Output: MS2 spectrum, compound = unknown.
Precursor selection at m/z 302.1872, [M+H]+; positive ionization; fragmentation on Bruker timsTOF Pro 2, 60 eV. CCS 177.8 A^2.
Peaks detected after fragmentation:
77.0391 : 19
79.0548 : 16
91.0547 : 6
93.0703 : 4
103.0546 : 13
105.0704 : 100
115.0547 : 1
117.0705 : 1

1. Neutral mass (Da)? 301.1790
2. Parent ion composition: C17H24N3O2+
3. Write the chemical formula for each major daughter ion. 105.0704 C8H9+; 103.0546 C8H7+; 93.0703 C7H9+; 91.0547 C7H7+; 79.0548 C6H7+; 77.0391 C6H5+
4. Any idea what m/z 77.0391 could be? C6H5+
5. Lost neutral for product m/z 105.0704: C9H15N3O2
6. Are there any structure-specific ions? 91.0547 = benzyl/tropylium; 77.0391 = phenyl
7. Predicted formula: C17H23N3O2
8. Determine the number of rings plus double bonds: 8
9. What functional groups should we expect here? tertiary amine, benzene ring, piperidine
10. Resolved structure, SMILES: CC(C)c1ccccc1CN1CCC(c2n[nH]c(=O)o2)CC1
